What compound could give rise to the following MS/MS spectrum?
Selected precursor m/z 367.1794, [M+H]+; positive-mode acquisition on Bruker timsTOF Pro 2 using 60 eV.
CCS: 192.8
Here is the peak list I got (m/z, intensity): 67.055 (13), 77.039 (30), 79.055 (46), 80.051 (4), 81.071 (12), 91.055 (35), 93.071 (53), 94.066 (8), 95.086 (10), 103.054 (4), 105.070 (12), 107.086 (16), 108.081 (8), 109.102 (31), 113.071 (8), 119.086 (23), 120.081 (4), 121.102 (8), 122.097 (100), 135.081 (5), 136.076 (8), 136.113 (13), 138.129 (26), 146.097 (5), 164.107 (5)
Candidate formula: C19H27ClN2O3
Structure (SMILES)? C(=O)(NCC(C)Oc1ccc(Cl)cc1)N1CCC2(O)CCCCC2C1
